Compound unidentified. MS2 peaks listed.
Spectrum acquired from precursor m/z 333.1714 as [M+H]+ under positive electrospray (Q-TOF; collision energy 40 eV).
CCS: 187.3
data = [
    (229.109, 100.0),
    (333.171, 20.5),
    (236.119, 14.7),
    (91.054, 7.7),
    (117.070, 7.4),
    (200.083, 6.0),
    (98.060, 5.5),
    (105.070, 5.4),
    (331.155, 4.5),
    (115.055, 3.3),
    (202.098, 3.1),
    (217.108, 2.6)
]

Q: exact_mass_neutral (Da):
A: 332.1637
Q: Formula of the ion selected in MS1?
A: C20H21N4O+
Q: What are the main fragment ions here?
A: 229.109 C12H13N4O+, 202.098 C11H12N3O+, 200.083 C11H10N3O+, 117.070 C9H9+, 115.055 C9H7+, 105.070 C8H9+, 91.054 C7H7+
Q: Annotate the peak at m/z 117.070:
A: C9H9+
Q: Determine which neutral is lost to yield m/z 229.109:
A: C8H8
Q: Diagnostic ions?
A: 91.054 = benzyl/tropylium
Q: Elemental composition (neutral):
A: C20H20N4O
Q: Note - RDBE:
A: 13
Q: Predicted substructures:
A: benzene ring, pyridine, pyrimidine
Q: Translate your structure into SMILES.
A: CCc1cc(=O)[nH]c(-c2ccc(N3CCc4ccccc4C3)nc2)n1
